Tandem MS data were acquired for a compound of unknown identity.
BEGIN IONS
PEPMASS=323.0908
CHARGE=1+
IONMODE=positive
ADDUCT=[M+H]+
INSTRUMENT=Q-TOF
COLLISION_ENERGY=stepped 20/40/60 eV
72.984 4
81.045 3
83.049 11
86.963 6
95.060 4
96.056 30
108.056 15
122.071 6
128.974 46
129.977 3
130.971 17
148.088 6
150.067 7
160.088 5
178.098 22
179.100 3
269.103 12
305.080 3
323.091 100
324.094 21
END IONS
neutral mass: 322.0833
fragments: 269.103 C14H13N4O2+, 178.098 C9H12N3O+, 128.974 C5H2ClO2+, 108.056 C5H6N3+, 96.056 C4H6N3+
formula: C14H15ClN4O3
name: 2-chloro-N-[(3S,4S)-3-[(pyrimidin-4-yl)amino]oxan-4-yl]furan-3-carboxamide
smiles: O=C(NC1CCOCC1Nc1ccncn1)c1ccoc1Cl
